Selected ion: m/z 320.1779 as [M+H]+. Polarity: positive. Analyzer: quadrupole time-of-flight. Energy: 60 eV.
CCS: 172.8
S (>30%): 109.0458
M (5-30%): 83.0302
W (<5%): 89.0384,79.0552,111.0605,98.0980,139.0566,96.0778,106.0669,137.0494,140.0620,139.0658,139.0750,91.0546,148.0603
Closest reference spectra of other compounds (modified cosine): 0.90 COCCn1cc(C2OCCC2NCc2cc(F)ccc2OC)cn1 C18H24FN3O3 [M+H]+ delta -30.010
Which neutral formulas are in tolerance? C14H23F2N3O3 (-0.4 ppm), C16H27ClFNO2 (-2.5 ppm), C17H22FN3O2 (+3.2 ppm), C12H23ClFN7 (+5.9 ppm); 24 CHNOPSFCl formulas within 10 ppm
Determine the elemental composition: C17H22FN3O2
Peak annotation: 109.0458 C7H6F+, 89.0384 C7H5+, 83.0302 C5H4F+
Diagnostic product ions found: 109.0458 = fluorobenzyl
Substructures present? methoxy; secondary amine; benzene ring; aryl fluoride
Record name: N-[(5-fluoro-2-methoxyphenyl)methyl]-1-(5-methyl-1,2,4-oxadiazol-3-yl)cyclohexan-1-amine
Resolved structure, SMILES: COc1ccc(F)cc1CNC1(c2noc(C)n2)CCCCC1
